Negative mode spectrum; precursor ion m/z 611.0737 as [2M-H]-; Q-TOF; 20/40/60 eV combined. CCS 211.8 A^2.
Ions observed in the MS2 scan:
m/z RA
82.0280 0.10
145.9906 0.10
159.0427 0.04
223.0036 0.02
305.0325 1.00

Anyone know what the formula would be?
C10H9F3N4O2S
Fragment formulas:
305.0325 C10H8F3N4O2S-; 159.0427 C8H6F3-
SMILES:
O=S(=O)(Cc1ccccc1C(F)(F)F)Nc1nnc[nH]1
